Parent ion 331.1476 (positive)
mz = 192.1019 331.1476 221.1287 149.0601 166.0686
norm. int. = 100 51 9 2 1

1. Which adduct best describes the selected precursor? [M+H]+
2. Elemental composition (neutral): C18H22N2O2S
3. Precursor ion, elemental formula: C18H23N2O2S+
4. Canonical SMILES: CCOc1ccccc1C(=O)NCCN1CCc2sccc2C1
5. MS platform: Orbitrap ID-X
6. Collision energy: 20% (normalized)
